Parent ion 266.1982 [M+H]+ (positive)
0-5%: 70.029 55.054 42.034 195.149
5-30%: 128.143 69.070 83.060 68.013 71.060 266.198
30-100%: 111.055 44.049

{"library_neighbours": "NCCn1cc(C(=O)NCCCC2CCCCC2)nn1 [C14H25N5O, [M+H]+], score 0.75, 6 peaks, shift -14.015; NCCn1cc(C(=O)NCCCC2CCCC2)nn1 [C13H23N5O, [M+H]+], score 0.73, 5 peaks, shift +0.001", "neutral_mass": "265.1903", "formula": "C13H23N5O", "fragments": "128.143 C8H18N+; 70.029 C3H4NO+; 69.070 C5H9+; 68.013 C3H2NO+; 44.049 C2H6N+", "smiles": "NCCn1cc(C(=O)NCCC2CCCCC2)nn1", "name": "1-(2-aminoethyl)-N-(2-cyclohexylethyl)-1H-1,2,3-triazole-4-carboxamide", "instrument": "Orbitrap ID-X, MSn scans merged into one pseudo-MS2", "collision_energy": "stepped or merged NCE 20/30/40/60"}
